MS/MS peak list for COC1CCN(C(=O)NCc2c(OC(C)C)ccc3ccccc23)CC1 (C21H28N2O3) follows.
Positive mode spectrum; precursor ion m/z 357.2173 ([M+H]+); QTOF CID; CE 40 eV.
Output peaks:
mz,intensity
70.066,21
82.066,36
98.098,27
110.061,27
114.056,64
128.063,33
129.071,238
139.087,21
142.087,851
157.065,999
